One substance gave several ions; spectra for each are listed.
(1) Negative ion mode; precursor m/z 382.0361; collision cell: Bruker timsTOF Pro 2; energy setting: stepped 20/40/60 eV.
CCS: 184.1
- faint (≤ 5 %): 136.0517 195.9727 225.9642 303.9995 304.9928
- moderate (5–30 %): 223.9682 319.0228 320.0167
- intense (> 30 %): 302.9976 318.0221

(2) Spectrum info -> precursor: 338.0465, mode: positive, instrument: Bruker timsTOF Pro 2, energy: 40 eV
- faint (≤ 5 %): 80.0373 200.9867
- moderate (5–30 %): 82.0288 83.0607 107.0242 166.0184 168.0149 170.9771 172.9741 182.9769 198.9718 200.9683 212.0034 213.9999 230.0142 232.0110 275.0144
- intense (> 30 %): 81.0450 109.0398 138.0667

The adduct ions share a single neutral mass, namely 337.0379 from 382.0361 as [M+HCOO]-, 337.0392 from 338.0465 as [M+H]+.
Formula: C15H13Cl2N3O2
Fragments: from the [M+H]+ precursor, 170.9771 C8H5Cl2+, 138.0667 C6H8N3O+, 109.0398 C5H5N2O+, 82.0288 C4H4NO+, 81.0450 C4H5N2+
Smiles: n1cc(C(=O)N(C)C2c3cc(Cl)cc(Cl)c3CC2O)ccn1
